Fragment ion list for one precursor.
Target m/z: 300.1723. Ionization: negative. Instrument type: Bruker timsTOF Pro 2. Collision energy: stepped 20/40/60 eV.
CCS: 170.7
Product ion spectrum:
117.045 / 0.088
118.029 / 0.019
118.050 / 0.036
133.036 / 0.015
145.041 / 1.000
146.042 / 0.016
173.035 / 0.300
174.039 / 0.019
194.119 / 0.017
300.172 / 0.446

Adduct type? [M-H]-
Formula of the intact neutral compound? C17H23N3O2
Structure, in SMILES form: CC1CCC(N(C)C(=O)Cn2c(=O)[nH]c3ccccc32)CC1
Name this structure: N-methyl-N-(4-methylcyclohexyl)-2-(2-oxo-2,3-dihydro-1H-1,3-benzodiazol-1-yl)acetamide
